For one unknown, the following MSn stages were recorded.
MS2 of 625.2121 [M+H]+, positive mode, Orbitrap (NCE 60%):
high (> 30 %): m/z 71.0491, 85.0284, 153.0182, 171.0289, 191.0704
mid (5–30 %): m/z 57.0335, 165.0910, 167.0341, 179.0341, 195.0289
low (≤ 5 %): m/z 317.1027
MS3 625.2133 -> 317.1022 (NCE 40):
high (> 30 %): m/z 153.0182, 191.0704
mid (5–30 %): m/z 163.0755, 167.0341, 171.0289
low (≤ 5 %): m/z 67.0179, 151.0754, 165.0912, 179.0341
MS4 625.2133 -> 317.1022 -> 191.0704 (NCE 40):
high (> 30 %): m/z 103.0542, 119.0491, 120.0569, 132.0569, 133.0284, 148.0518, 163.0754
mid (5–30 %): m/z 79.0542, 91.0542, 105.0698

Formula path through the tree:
C29H37O15+ -(C12H20O9)-> C17H17O6+ -(C6H6O3)-> C11H11O3+
Q: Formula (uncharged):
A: C29H36O15
Q: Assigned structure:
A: COc1ccc(C=CC(=O)c2c(O)cc(OC3OC(COC4OC(C)C(O)C(O)C4O)C(O)C(O)C3O)cc2OC)cc1O
Q: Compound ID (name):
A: Hesperidin methylchalcone
